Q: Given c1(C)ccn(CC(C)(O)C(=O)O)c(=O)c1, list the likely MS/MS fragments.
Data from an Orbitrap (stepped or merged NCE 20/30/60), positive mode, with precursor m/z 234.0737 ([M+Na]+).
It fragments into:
73.028 (35, C3H5O2+), 162.054 (61, C9H8NO2+), 188.069 (37, C9H11NNaO2+), 216.063 (70, C10H11NNaO3+), 234.073 (100, C10H13NNaO4+)
